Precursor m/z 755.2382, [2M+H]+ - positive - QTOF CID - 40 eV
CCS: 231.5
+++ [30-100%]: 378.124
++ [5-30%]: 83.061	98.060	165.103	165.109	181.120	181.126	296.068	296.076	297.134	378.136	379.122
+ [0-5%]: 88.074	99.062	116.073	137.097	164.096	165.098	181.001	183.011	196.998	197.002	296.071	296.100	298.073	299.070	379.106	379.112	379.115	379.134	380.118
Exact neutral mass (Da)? 377.1158
What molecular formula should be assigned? C16H19N5O4S
Which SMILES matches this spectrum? Cn1cc(C2OCCCC2NS(=O)(=O)c2ccc3[nH]c(=O)[nH]c3c2)cn1
